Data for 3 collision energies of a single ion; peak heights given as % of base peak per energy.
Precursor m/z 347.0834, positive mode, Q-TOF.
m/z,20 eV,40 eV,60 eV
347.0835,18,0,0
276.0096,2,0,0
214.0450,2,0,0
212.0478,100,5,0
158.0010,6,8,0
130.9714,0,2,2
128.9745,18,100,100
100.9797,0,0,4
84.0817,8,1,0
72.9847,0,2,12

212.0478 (C10H11ClNO2+) is most intense at low collision energy but is overtaken by 128.9745 (C5H2ClO2+) at high collision energy.
adduct	[M+H]+
fragments	212.0478 C10H11ClNO2+, 128.9745 C5H2ClO2+, 72.9847 C3H2Cl+
formula	C14H19ClN2O4S
name	1-(5-chlorofuran-2-carbonyl)-4-(pyrrolidine-1-sulfonyl)piperidine
smiles	O=C(c1ccc(Cl)o1)N1CCC(S(=O)(=O)N2CCCC2)CC1
